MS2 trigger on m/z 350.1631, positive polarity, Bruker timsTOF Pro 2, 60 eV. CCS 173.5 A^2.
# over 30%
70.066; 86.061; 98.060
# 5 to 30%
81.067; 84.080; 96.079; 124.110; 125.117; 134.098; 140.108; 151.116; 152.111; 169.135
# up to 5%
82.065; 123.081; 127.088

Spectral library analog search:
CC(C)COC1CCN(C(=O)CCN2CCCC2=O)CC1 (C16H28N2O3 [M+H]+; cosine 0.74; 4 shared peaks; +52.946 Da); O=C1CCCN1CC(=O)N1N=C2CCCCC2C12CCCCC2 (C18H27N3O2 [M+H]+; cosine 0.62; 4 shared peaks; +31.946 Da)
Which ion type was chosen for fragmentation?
[M+Na]+
Chemical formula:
C19H22FN3O
Assign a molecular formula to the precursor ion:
C19H22FN3NaO+
Fragment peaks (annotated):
98.060 C5H8NO+; 86.061 C4H8NO+; 70.066 C4H8N+
Any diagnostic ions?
84.080 = tetrahydropyridinium (piperidine type)
Which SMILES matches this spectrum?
Cc1cc(C2CCN(C(=O)C3CCc4cc(F)ccc43)CC2)[nH]n1
